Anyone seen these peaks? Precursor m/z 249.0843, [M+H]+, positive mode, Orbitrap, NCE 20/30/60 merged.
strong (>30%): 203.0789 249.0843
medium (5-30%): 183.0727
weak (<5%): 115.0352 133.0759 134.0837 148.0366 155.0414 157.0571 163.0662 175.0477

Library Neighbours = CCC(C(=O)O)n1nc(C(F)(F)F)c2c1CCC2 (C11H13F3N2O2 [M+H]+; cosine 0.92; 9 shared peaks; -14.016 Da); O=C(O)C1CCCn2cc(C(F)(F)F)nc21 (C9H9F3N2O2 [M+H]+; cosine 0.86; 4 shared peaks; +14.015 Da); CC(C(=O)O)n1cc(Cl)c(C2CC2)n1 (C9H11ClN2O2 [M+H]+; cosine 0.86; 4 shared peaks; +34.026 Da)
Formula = C10H11F3N2O2
Smiles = C(F)(F)(F)c1nn(C(C)C(=O)O)c2c1CCC2
